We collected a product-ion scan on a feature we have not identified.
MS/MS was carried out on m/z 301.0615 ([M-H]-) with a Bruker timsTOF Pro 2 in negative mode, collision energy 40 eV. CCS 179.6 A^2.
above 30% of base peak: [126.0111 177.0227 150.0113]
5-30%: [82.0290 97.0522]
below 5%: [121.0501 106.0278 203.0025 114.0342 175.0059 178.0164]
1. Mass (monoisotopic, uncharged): 302.0683
2. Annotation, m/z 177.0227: C9H6ClN2-
3. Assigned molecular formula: C13H11ClN6O
4. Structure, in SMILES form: Cn1cnc(NC(=O)c2cnn(-c3ccc(Cl)cc3)c2)n1
